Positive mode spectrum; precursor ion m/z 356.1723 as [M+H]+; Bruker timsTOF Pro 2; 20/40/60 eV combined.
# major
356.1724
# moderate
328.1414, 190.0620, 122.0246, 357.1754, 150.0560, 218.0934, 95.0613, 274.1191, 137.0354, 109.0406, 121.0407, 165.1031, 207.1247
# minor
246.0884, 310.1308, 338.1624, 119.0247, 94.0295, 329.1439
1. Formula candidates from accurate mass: C13H24F3N5OS (-1.0 ppm), C18H21N5O3 (+1.6 ppm), C16H26N3O4P (-3.0 ppm), C10H26ClN9OS (-5.4 ppm), C10H22FN7O6 (+9.8 ppm); 48 CHNOPSFCl formulas within 10 ppm
2. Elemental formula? C18H21N5O3
3. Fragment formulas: 328.1414 C16H18N5O3+, 274.1191 C14H16N3O3+, 218.0934 C11H12N3O2+, 190.0620 C9H8N3O2+, 137.0354 C6H5N2O2+, 122.0246 C6H4NO2+, 109.0406 C5H5N2O+, 95.0613 C5H7N2+
4. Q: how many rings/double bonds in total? 11
5. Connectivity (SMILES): CCOc1ncccc1-c1nnc(C2CCCOC2c2cnn(C)c2)o1
